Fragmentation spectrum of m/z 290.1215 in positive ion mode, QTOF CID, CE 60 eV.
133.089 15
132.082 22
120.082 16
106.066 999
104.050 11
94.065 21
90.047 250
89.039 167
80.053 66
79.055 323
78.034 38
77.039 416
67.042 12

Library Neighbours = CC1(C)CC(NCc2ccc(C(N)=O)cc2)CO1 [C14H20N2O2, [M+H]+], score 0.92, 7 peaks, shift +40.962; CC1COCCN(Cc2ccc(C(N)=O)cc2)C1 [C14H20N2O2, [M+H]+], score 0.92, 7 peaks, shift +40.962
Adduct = [M+H]+
Candidate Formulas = C14H13F2N5 (+1.1 ppm), C16H19NO2S (+2.0 ppm), C11H19F4NOS (+6.5 ppm), C8H15F4N5O2 (-6.8 ppm), C9H16FN7OS (+7.3 ppm); 27 CHNOPSFCl formulas within 10 ppm
Formula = C16H19NO2S
Fragments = 106.066 C7H8N+; 90.047 C7H6+; 89.039 C7H5+; 79.055 C6H7+; 77.039 C6H5+
Diagnostic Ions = 77.039 = phenyl
Smiles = c1cc(CS(=O)(=O)c2ccccc2)cc(NC(C)C)c1
